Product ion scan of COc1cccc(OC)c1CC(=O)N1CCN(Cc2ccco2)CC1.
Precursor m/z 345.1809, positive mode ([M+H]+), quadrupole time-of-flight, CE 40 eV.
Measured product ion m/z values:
low abundance [0-5%]	77.038	103.054	110.084
less abundant [5-30%]	85.076	91.054	93.070	121.065	123.082	167.119
abundant [30-100%]	81.033	151.076
Ion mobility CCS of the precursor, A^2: 179.9
